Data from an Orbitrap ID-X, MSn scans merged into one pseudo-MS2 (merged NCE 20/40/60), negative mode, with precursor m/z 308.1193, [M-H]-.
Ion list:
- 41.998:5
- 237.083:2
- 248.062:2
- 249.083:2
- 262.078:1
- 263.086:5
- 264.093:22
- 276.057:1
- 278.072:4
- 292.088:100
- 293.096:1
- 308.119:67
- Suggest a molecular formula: C18H16FN3O
- Interpreted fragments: 292.088 C17H11FN3O-; 278.072 C16H9FN3O-; 264.093 C16H11FN3-; 41.998 CNO-
- Class-specific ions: 41.998 = cyanate
- Class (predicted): Isoquinolones and derivatives
- SMILES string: CC(C)(C)c1nc2c3cc[nH]c(=O)c3c3cc(F)ccc3c2[nH]1
- Which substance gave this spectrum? Pyridone 6
